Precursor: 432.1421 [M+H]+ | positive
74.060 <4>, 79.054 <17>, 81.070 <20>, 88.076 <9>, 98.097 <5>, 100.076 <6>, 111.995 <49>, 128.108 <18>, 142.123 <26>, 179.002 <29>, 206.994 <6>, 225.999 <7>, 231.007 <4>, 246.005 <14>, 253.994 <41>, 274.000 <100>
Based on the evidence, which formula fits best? C18H21ClF3N5O2
2D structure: O=C(NCC1CCCCN1CCO)c1cnn(-c2ncccc2Cl)c1C(F)(F)F
Instrument: Bruker timsTOF Pro 2
Energy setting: 60 eV
Collision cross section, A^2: 196.5
